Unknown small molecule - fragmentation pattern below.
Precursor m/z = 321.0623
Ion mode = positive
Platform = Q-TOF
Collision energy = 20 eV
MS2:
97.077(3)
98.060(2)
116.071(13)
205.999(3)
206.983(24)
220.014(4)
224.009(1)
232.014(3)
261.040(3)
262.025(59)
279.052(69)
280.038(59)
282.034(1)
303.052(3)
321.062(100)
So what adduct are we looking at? [M+H]+
Loss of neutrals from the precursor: H2O (water) to 303.052, C2H2O (ketene) to 279.052
Which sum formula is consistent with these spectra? C13H12ClF3N2O2
Structure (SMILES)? CC(=O)N1CC(NC(=O)c2cc(Cl)cc(C(F)(F)F)c2)C1
